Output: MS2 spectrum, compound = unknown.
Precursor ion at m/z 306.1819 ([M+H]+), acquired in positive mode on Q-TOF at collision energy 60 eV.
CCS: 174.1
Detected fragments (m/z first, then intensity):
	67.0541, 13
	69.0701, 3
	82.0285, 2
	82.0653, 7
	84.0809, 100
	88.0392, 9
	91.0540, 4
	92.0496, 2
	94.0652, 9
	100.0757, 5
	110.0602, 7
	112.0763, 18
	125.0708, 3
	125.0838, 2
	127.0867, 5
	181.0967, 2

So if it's [M+H]+, the molecule itself is 306.1819 - 1.0073 = 305.1746 Da.
15 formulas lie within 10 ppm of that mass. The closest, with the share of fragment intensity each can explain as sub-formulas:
C13H24FN3O4 -1.5 ppm, 96%
C16H23N3O3 +2.2 ppm, 100%
C10H24N7O2P +5.6 ppm, 100%
C9H20FN9O2 +7.3 ppm, 100%
Coverage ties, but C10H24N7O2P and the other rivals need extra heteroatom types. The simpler C16H23N3O3 is right (+2.2 ppm; RDBE 7).
Assign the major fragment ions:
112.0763 C6H10NO+, loss of C10H14N2O2
94.0652 C6H8N+, loss of C10H16N2O3
88.0392 C3H6NO2+, loss of C13H18N2O
84.0809 C5H10N+, loss of C11H14N2O3; tetrahydropyridinium (piperidine type)
67.0541 C5H7+, loss of C11H17N3O3
The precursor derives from N1-[2-(3-methylphenoxy)ethyl]piperidine-1,3-dicarboxamide (C16H23N3O3), SMILES Cc1cccc(OCCNC(=O)N2CCCC(C(N)=O)C2)c1.
